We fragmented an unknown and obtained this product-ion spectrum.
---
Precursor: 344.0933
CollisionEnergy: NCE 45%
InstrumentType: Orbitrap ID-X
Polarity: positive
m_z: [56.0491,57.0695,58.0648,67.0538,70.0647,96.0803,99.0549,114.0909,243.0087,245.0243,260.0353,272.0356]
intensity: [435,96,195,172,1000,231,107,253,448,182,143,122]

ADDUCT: [M+H]+
FORMULA: C15H19Cl2N3O2
SMILES: C1C(NC(=O)Nc2ccc(Cl)c(Cl)c2)CN1C1CCOCC1
